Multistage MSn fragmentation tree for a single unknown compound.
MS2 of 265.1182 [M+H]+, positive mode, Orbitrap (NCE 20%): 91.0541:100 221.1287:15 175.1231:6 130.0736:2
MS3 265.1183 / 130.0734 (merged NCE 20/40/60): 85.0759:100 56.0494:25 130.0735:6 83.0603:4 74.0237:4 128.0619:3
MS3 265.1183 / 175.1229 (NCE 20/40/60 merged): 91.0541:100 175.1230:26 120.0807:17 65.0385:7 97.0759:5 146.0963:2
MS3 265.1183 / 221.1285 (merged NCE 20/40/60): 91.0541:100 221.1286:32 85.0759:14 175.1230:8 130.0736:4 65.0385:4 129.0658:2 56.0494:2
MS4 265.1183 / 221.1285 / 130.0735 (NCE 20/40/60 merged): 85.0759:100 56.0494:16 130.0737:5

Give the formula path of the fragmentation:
C13H17N2O4+, minus C8H7O2 gives C5H10N2O2+
C13H17N2O4+, minus C2H2O4 gives C11H15N2+
C13H17N2O4+, minus CO2 gives C12H17N2O2+, minus C7H7 gives C5H10N2O2+
Neutral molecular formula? C13H16N2O4. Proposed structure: O=C(O)C1CCCN(C(=O)OCc2ccccc2)N1.
